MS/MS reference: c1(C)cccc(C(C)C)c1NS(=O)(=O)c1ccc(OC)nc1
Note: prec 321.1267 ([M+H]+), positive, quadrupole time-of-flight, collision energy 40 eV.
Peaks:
# +++, 30-100%
109.053 [C6H7NO+], 134.097 [C9H12N+]
# ++, 5-30%
120.081, 148.113 [C10H14N+], 149.120 [C10H15N+], 174.023 [C6H8NO3S+]
# +, 0-5%
108.081 [C7H10N+], 133.090 [C9H11N+]
